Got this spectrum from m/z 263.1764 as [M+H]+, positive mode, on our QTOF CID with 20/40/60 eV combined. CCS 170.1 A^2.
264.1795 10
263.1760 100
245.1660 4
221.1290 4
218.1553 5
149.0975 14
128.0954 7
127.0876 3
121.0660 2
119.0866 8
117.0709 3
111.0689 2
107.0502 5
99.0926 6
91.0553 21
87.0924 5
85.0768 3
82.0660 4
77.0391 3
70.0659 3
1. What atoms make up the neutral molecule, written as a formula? C15H22N2O2
2. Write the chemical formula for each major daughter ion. 149.0975 C10H13O+, 128.0954 C6H12N2O+, 119.0866 C9H11+, 99.0926 C5H11N2+, 91.0553 C7H7+
3. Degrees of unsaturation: 6
4. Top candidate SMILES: CC(C)c1cccc(OCC(=O)N2CCC(N)C2)c1
